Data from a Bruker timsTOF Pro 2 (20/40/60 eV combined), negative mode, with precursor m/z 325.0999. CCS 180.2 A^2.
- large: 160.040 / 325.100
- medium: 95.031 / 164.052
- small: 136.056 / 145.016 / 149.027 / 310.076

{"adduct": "[M-H]-", "formula": "C18H15FN2O3", "smiles": "N(C(=O)c1ccc2c(c1)C(=O)N(C)C2=O)C(C)c1cccc(F)c1", "name": "N-[1-(3-fluorophenyl)ethyl]-2-methyl-1,3-dioxo-2,3-dihydro-1H-isoindole-5-carboxamide"}
